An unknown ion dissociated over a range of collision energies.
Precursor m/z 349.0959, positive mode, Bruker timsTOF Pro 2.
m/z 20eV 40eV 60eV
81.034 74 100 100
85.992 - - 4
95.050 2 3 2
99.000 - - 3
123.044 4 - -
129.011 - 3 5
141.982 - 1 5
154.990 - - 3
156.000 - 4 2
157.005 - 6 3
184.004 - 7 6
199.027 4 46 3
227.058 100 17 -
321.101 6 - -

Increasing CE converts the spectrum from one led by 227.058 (C10H12ClN2O2+) to one led by 81.034 (C5H5O+).
Ion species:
[M+H]+
Major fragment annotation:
227.058 C10H12ClN2O2+; 199.027 C8H8ClN2O2+; 81.034 C5H5O+
Write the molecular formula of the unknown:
C17H17ClN2O4
SMILES:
C(Cc1nc(-c2cc(Cl)c(OCC)c(OC)c2)no1)c1ccco1
